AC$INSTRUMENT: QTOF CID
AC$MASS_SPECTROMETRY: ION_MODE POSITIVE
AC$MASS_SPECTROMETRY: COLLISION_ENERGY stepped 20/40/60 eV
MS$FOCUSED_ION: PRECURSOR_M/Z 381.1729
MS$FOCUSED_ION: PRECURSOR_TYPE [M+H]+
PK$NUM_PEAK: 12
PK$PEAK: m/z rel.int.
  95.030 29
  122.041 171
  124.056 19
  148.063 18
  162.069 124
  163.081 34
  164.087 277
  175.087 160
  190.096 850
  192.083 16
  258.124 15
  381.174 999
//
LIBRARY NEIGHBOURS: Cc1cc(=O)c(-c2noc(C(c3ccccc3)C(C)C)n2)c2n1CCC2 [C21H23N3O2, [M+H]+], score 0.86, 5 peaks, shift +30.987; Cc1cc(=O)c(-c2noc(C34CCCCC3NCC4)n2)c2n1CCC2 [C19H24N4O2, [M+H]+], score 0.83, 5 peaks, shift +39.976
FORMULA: C21H21FN4O2
FRAGMENTS: 164.087 C10H11FN+; 163.081 C10H10FN+; 122.041 C7H5FN+
SMILES: Cc1cc(=O)c(-c2noc(C3CCN(c4ccccc4F)C3)n2)c2n1CCC2
